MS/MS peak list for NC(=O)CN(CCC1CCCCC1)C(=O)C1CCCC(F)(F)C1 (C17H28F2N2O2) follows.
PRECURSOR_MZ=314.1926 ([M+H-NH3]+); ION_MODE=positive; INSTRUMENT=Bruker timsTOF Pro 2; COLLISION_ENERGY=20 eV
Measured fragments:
99.061 ... 10 = C6H8F+
119.067 ... 15 = C6H9F2+
140.144 ... 88 = C9H18N+
147.062 ... 15 = C7H9F2O+
158.099 ... 3 = C8H13FNO+
190.104 ... 59 = C9H14F2NO+
266.192 ... 9
286.198 ... 85 = C16H26F2NO+
314.194 ... 100 = C17H26F2NO2+
Ion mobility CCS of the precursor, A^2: 182.1
